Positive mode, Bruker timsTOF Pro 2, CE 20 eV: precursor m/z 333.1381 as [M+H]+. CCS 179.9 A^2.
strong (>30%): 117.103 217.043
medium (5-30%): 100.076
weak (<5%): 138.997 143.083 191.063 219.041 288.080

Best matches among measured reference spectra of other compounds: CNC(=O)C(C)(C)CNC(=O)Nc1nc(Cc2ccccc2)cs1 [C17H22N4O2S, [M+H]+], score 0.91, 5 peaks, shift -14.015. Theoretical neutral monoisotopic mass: 332.1307. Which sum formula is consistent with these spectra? C16H20N4O2S. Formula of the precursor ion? C16H21N4O2S+. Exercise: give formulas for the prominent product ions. 217.043 C11H9N2OS+, 117.103 C5H13N2O+, 100.076 C5H10NO+. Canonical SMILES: N(C(=O)NCCC(=O)N(C)C)c1nc(Cc2ccccc2)cs1.
